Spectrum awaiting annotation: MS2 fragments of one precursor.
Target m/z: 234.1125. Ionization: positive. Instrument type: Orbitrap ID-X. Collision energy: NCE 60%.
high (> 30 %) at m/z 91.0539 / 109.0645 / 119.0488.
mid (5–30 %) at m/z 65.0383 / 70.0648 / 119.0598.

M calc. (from [M+H]+): 234.1125 - 1.0073 = 233.1052 Da
Candidate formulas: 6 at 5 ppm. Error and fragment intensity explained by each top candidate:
C13H15NO3 +0.1 ppm, 94%
C11H17F2NS +1.1 ppm, 51%
C8H16ClN5O +3.8 ppm, 29%
C7H16N5O2P +4.6 ppm, 94%
Equal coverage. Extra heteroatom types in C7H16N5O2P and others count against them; C13H15NO3 stands (+0.1 ppm, RDBE 7).
My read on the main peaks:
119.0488 C8H7O+, loss of C5H9NO2
91.0539 C7H7+, loss of C6H9NO3
70.0648 C4H8N+, loss of C9H8O3
65.0383 C5H5+, loss of C8H11NO3
Portions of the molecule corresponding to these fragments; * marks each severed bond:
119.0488 *C(=O)c1cccc(C)c1
91.0539 *c1cccc(C)c1
70.0648 *NC1(*)CCC1
Formula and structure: C13H15NO3; Cc1cccc(C(=O)NC2(C(=O)O)CCC2)c1
